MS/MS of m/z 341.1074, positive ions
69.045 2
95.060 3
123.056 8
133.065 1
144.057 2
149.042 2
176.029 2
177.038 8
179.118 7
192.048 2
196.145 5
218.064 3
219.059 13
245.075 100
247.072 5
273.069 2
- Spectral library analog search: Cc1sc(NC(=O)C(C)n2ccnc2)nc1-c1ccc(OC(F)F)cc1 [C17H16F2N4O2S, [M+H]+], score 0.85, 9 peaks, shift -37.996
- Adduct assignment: [M+H]+
- Empirical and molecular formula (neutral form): C17H16N4O2S
- Deduced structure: CC(C(=O)Nc1nc(-c2ccc3c(c2)CCO3)cs1)n1ccnc1
- MS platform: Bruker timsTOF Pro 2
- Collision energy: 40 eV
- Collision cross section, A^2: 189.0
